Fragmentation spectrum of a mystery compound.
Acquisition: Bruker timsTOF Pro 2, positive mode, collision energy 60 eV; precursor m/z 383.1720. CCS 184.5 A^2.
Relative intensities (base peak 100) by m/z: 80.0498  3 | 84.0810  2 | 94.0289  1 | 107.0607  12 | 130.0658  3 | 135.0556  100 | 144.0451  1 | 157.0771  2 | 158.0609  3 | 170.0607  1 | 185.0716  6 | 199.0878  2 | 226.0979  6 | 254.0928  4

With [M+H]+ as the ion type, we get M = 383.1720 - 1.0073 = 382.1647.
Formula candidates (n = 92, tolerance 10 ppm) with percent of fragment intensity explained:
C13H22N10O2S -0.2 ppm, 100%
C20H22N4O4 +1.6 ppm, 100%
C10H20F2N10O4 +2.7 ppm, 100%
Parsimony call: C20H22N4O4 (+1.6 ppm, RDBE 12) beats C13H22N10O2S, which covers the fragments equally but needs more heteroatom kinds.
Proposed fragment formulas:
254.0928 C14H12N3O2+, loss of C6H11NO2
226.0979 C13H12N3O+, loss of C7H11NO3
185.0716 C11H9N2O+, loss of C9H14N2O3
135.0556 C7H7N2O+, loss of C13H16N2O3
107.0607 C6H7N2+, loss of C14H16N2O4
80.0498 C5H6N+, loss of C15H17N3O4
Which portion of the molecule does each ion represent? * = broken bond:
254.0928 *C(=O)c1cccc(NC(=O)c2cnc(C)nc2C)c1
226.0979 *c1cccc(NC(=O)c2cnc(C)nc2C)c1
135.0556 *C(=O)c1cnc(C)nc1C
107.0607 *c1cnc(C)nc1C
These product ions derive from n1cc(C(=O)Nc2cccc(C(=O)N3CCCCC3C(=O)O)c2)c(C)nc1C, molecular formula C20H22N4O4.
